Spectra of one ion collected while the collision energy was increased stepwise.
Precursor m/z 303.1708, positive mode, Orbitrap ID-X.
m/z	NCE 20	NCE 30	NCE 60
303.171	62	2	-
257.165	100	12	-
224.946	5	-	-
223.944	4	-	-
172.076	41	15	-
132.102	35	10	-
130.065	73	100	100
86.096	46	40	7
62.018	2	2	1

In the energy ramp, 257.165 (C16H21N2O+) starts as the base peak and 130.065 (C9H8N+) ends as it.
Adduct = [M+H]+
Fragments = 257.165 C16H21N2O+, 172.076 C11H10NO+, 132.102 C6H14NO2+, 130.065 C9H8N+, 86.096 C5H12N+
Formula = C17H22N2O3
Class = Organic acids and derivatives > Carboxylic acids and derivatives > Amino acids, peptides, and analogues
Smiles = CC(C)CC(NC(=O)CCn1ccc2ccccc21)C(=O)O
